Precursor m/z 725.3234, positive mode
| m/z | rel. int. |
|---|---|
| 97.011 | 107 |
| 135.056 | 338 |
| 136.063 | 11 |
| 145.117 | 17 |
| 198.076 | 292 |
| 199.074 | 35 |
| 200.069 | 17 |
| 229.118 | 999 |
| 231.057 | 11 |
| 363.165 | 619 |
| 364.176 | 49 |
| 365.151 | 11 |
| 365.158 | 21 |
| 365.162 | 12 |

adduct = [2M+H]+
formula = C18H23FN4OS
precursor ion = C36H47F2N8O2S2+
fragments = 363.165 C18H24FN4OS+, 135.056 C7H7N2O+, 97.011 C5H5S+
smiles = Cc1cnccc1NC(=O)N(C)CC1CC(F)CN1Cc1cccs1
instrument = Bruker timsTOF Pro 2
collision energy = stepped 20/40/60 eV
